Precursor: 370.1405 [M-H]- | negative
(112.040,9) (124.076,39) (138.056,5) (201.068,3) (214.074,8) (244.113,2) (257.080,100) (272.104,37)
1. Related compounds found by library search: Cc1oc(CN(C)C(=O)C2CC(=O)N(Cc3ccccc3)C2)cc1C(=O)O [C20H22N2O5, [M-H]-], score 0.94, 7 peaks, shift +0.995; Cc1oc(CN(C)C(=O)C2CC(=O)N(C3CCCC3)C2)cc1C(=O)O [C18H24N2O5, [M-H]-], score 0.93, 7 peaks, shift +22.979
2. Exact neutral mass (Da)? 371.1481
3. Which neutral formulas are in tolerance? C19H21N3O5 (-0.9 ppm), C9H22ClF4N7O2 (+4.9 ppm), C22H23ClFNO (+6.9 ppm), C13H19F2N9S (+6.9 ppm); 83 CHNOPSFCl formulas within 10 ppm
4. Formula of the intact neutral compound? C19H21N3O5
5. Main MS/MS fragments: 138.056 C7H8NO2-, 124.076 C7H10NO-, 112.040 C5H6NO2-
6. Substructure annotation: carboxylic acid, amide, lactam, pyridine, furan
7. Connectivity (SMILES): Cc1oc(CN(C)C(=O)C2CC(=O)N(Cc3ccccn3)C2)cc1C(=O)O
8. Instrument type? Bruker timsTOF Pro 2
9. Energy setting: 40 eV
10. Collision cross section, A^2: 198.3
